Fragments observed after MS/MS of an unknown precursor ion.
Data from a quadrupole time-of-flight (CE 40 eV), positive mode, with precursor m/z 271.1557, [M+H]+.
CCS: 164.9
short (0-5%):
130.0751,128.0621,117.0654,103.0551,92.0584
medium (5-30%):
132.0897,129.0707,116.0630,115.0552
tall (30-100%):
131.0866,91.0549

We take [M+H]+, so the intact neutral weighs 271.1557 - 1.0073 = 270.1484 Da.
16 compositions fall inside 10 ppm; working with C15H18N4O (+1.3 ppm; RDBE 9).
Product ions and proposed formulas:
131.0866 C10H11+, loss of C5H8N4O
129.0707 C10H9+, loss of C5H10N4O
116.0630 C9H8+, loss of C6H11N4O
115.0552 C9H7+, loss of C6H12N4O
91.0549 C7H7+, loss of C8H12N4O
The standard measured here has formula C15H18N4O and structure Cc1cccc(C2(C(=O)N(C)Cc3nnc[nH]3)CC2)c1.
